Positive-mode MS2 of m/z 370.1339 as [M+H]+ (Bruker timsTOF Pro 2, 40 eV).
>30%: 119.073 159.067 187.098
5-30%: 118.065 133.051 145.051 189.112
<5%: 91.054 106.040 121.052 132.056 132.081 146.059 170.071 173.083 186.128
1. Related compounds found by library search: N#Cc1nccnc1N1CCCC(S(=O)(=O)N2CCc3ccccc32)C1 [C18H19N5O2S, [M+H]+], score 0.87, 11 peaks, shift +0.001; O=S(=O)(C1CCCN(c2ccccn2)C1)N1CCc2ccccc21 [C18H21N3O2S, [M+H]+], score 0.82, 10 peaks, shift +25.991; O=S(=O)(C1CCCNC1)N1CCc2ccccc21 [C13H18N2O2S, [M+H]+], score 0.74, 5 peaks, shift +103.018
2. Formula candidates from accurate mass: C13H22F2N3O5P (+0.3 ppm), C18H19N5O2S (+1.8 ppm), C17H24ClN3O2S (-3.1 ppm), C12H21ClF5N3O2 (+6.4 ppm), C8H20F4N7O3P (-9.5 ppm); 94 CHNOPSFCl formulas within 10 ppm
3. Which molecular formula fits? C18H19N5O2S
4. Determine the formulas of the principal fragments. 187.098 C10H11N4+, 159.067 C8H7N4+, 133.051 C6H5N4+, 119.073 C8H9N+, 118.065 C8H8N+
5. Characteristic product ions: 91.054 = benzyl/tropylium
6. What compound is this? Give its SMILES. N#Cc1ccc(N2CCCC(S(=O)(=O)N3CCc4ccccc43)C2)nn1
